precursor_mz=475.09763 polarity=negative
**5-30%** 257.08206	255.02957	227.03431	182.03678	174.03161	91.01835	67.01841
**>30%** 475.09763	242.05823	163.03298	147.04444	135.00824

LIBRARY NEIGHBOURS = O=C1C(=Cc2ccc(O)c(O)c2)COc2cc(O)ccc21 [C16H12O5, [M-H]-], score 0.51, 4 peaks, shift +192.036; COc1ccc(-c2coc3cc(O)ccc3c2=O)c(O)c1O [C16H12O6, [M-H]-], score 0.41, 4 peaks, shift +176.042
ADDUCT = [M-H]-
CANDIDATE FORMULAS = C25H26ClFO2S2 (+0.5 ppm), C25H20N2O6S (+1.5 ppm), C19H28ClF3O4S2 (-4.3 ppm); 222 CHNOPSFCl formulas within 5 ppm
FORMULA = C25H20N2O6S
PRECURSOR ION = C25H19N2O6S-
SMILES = COc1ccc(OC)c(C2C(C(=O)c3ccco3)=C(O)C(=O)N2c2nc3ccc(C)cc3s2)c1
INSTRUMENT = Orbitrap ID-X
COLLISION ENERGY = NCE 20/45/60 merged
